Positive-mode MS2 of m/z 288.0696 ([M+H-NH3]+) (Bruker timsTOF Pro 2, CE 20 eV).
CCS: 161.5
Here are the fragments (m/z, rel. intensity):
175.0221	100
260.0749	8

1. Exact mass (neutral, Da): 304.0882
2. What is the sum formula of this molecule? C15H16N2O3S
3. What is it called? 4-(5-methyl-1-benzothiophene-2-carbonyl)morpholine-3-carboxamide
4. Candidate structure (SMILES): Cc1ccc2sc(C(=O)N3CCOCC3C(N)=O)cc2c1
